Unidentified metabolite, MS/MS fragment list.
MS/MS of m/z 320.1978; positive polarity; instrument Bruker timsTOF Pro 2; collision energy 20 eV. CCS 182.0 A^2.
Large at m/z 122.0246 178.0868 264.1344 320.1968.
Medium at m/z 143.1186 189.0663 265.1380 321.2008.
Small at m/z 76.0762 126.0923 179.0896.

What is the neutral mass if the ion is [M+H]+? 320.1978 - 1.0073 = 319.1905 Da.
We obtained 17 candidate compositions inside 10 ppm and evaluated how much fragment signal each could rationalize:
C15H30NO4P -2.3 ppm, 49%
C17H25N3O3 +2.9 ppm, 87%
C12H26ClN7O +5.6 ppm, 87%
C10H22FN9O2 +7.8 ppm, 49%
Result: C17H25N3O3 (+2.9 ppm, RDBE 7). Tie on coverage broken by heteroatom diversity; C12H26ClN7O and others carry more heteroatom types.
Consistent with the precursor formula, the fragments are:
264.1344 C13H18N3O3+, loss of butene (C4H8)
189.0663 C10H9N2O2+, loss of C7H17NO
178.0868 C10H12NO2+, loss of C7H14N2O
143.1186 C7H15N2O+, loss of C10H11NO2
126.0923 C7H12NO+, loss of C10H14N2O2
122.0246 C6H4NO2+, loss of C11H22N2O
Portions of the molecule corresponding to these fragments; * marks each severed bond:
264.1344 *Oc1ncccc1C(=O)N1CC2OCCN(C)C2C1
178.0868 *C(=O)c1cccnc1OCC(C)C
143.1186 *N1CC2OCCN(C)C2C1
126.0923 *CC1OCCN(C)C1C*
The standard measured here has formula C17H25N3O3 and structure CC(C)COc1ncccc1C(=O)N1CC2OCCN(C)C2C1.
